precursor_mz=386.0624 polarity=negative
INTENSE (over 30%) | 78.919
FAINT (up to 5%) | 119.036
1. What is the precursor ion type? [M-H]-
2. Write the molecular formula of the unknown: C17H18BrN5O
3. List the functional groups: benzene ring; aryl bromide
4. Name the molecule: N-{[4-(3-bromophenyl)oxan-4-yl]methyl}-[1,2,4]triazolo[4,3-b]pyridazin-6-amine
5. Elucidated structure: Brc1cccc(C2(CNc3ccc4nncn4n3)CCOCC2)c1
6. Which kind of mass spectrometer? Bruker timsTOF Pro 2
7. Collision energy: 40 eV
8. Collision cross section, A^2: 189.7
